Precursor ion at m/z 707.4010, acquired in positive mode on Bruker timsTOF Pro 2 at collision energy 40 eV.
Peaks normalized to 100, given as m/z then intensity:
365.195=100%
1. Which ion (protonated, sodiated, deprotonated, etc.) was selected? [2M+Na]+
2. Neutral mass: 342.2056
3. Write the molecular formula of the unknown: C19H26N4O2
